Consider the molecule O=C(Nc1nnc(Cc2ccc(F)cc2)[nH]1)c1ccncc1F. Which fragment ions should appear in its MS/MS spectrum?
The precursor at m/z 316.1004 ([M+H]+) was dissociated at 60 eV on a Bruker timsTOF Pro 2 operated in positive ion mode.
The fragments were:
TALL (above 30% of base peak): 96.0250 109.0453 124.0198
MEDIUM (5-30%): 123.0357 76.0189 103.0296 101.0390 69.0142 83.0298
SHORT (below 5%): 108.0251 75.0238 81.0142
